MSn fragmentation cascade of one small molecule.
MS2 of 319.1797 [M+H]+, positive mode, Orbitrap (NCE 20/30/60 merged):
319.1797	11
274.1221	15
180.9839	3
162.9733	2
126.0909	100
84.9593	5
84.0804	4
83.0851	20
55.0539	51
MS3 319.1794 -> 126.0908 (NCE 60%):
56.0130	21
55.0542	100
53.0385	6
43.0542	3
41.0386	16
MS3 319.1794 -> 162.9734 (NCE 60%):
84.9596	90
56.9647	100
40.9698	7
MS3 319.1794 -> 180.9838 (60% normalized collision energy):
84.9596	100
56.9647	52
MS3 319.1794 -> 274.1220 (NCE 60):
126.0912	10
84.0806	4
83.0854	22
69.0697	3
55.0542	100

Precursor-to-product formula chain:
C13H27N4O3S+ -(C6H15N3O2S)-> C7H12NO+
C13H27N4O3S+ -(C2H7N)-> C11H20N3O3S+
Question: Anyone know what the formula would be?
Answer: C13H26N4O3S
Question: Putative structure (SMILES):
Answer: CC1CCN(C(=O)N2CCN(S(=O)(=O)N(C)C)CC2)CC1
